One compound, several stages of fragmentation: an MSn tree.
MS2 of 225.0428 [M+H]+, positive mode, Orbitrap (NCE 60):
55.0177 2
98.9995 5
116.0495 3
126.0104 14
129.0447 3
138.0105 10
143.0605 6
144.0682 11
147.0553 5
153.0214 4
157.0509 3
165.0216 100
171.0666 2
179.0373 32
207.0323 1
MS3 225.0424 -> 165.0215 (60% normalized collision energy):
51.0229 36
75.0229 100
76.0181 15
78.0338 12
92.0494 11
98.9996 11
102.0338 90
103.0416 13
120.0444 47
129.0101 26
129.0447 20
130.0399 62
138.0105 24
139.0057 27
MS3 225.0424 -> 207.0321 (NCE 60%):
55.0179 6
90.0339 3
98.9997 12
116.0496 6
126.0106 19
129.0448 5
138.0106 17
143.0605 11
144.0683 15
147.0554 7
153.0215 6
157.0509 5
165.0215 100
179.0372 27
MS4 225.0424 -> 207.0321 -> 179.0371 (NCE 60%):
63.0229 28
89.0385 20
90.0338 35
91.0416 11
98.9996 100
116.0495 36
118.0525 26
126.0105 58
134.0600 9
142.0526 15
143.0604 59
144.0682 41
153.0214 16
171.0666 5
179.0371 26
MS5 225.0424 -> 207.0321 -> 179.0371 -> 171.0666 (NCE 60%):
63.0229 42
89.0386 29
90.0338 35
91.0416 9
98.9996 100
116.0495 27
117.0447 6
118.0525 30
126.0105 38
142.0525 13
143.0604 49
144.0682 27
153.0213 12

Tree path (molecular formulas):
C10H10ClN2O2+ -(C2H4O2)-> C8H6ClN2+
C10H10ClN2O2+ -(H2O)-> C10H8ClN2O+ -(CO)-> C9H8ClN2+
Give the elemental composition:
C10H9ClN2O2
Can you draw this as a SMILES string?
c1cc(Cl)c2nc(CCC(=O)O)[nH]c2c1
